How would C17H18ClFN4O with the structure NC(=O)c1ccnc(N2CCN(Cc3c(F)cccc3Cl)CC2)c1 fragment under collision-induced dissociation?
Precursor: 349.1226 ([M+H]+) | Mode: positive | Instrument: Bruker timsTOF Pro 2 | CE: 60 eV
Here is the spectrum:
# intermediate (5-30%)
78.0341 [C5H4N+] / 107.0294 [C7H4F+] / 119.0609 [C7H7N2+] / 147.0555 [C8H7N2O+] / 150.0667 [C7H8N3O+] / 162.0672 / 190.0984
# dominant (30-100%)
121.0400 [C6H5N2O+] / 138.0666 [C6H8N3O+] / 143.0066 [C7H5ClF+] / 164.0825 [C8H10N3O+]
Collision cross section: 181.8
